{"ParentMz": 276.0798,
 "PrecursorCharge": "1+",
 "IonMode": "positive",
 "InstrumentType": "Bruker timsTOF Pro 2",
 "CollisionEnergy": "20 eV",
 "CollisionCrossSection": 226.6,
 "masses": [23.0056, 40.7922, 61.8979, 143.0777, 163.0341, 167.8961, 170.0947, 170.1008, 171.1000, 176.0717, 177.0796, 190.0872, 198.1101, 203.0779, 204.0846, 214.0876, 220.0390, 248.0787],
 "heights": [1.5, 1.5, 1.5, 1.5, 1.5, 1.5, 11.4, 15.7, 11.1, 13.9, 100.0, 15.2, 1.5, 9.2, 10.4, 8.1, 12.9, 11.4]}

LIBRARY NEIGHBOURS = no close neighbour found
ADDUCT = [M+H]+
NEUTRAL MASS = 275.0728
FORMULA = C13H13N3O2S
PRECURSOR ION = C13H14N3O2S+
SMILES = s1nncc1CN1CCCc2c(C(=O)O)cccc21
NAME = 1-[(1,2,3-thiadiazol-5-yl)methyl]-1,2,3,4-tetrahydroquinoline-5-carboxylic acid
